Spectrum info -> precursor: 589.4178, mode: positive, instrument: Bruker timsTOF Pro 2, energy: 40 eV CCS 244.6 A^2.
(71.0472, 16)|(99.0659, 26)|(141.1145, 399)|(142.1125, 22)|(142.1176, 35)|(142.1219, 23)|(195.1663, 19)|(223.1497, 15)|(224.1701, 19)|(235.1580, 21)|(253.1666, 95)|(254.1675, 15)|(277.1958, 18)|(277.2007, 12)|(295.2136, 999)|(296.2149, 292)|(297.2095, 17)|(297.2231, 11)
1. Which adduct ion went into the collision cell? [2M+H]+
2. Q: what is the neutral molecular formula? C15H26N4O2
3. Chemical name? 2-(propan-2-yl)-N-{[4-(propan-2-yl)-4H-1,2,4-triazol-3-yl]methyl}oxane-3-carboxamide
4. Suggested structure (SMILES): CC(C)C1OCCCC1C(=O)NCc1nncn1C(C)C
